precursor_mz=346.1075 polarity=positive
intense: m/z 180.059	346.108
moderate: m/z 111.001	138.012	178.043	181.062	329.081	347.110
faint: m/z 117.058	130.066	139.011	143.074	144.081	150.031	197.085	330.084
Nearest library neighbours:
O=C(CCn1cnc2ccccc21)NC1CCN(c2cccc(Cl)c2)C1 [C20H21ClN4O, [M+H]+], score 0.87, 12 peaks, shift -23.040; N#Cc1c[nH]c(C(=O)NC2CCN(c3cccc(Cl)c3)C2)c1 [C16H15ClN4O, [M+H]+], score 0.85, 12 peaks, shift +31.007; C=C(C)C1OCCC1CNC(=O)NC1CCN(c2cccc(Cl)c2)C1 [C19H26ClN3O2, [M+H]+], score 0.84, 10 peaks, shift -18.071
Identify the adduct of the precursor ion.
[M+H]+
Formulas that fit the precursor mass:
C16H16ClN5O2 (+2.8 ppm), C9H18F2N5O5P (-3.3 ppm), C15H16N5O3P (+3.3 ppm), C10H17F2N3O8 (+5.4 ppm); 80 CHNOPSFCl formulas within 10 ppm
From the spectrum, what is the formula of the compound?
C16H16ClN5O2
What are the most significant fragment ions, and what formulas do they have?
329.081 C16H14ClN4O2+; 180.059 C10H11ClN+; 178.043 C10H9ClN+; 138.012 C7H5ClN+; 111.001 C6H4Cl+
SMILES:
NC(=O)c1nccnc1C(=O)NC1CCN(c2ccc(Cl)cc2)C1
Instrument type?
Bruker timsTOF Pro 2
Energy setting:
stepped 20/40/60 eV
Collision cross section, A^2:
177.8
